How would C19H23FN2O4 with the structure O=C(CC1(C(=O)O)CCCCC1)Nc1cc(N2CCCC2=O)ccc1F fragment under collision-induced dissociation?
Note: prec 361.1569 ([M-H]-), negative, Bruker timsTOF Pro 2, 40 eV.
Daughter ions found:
193.0783|100(C10H10FN2O-) 167.0716|14(C9H11O3-) 165.0827|7(C9H10FN2-) 175.0683|4(C10H8FN2-) 123.0822|3 295.1440|3(C18H19N2O2-)
